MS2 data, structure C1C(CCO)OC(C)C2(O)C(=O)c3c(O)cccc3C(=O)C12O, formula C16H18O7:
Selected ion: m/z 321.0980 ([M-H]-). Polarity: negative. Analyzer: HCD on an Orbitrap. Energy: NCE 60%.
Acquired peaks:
> 30 %: [159.0449; 187.0396; 189.0188]
5–30 %: [59.0135; 91.0186; 93.0343; 117.0343; 121.0293; 131.0499; 145.0293; 161.0242; 173.0240; 173.0604; 175.0396; 190.0267; 200.0109; 201.0551; 203.0343; 204.0422; 211.0394]
